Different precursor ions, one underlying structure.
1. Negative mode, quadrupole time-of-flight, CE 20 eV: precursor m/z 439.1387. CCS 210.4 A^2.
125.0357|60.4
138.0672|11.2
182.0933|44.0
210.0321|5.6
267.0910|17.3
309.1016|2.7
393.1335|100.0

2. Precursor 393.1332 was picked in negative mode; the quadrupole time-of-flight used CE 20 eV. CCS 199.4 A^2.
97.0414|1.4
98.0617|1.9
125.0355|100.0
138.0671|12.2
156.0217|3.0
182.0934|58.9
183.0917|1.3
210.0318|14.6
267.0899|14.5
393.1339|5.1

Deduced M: 394.1405 from 439.1387 as [M+HCOO]-, 394.1405 from 393.1332 as [M-H]-.
Q: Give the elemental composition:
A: C18H23ClN4O4
Q: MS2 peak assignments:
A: from the [M-H]- precursor, 267.0899 C13H16ClN2O2-, 210.0318 C10H9ClNO2-, 182.0934 C8H12N3O2-, 138.0671 C6H8N3O-, 125.0355 C5H5N2O2-
Q: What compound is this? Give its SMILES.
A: Cc1noc(C2CN(C(=O)NCc3ccc(Cl)cc3OCC)CC(C)O2)n1
